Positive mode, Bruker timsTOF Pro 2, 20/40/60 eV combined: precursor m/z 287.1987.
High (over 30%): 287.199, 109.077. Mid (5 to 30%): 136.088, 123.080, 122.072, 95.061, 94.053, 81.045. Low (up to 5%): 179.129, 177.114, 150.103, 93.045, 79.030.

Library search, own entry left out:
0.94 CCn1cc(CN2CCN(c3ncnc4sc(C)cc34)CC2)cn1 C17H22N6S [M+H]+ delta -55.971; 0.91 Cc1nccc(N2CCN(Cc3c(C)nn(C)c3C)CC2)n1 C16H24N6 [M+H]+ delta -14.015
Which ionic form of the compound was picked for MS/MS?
[M+H]+
What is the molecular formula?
C15H22N6
Key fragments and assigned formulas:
136.088 C7H10N3+; 123.080 C6H9N3+; 109.077 C6H9N2+; 94.053 C5H6N2+; 81.045 C4H5N2+
Propose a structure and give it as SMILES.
CCn1cc(CN2CCN(c3ccnc(C)n3)CC2)cn1
Exam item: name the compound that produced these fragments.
4-{4-[(1-ethyl-1H-pyrazol-4-yl)methyl]piperazin-1-yl}-2-methylpyrimidine
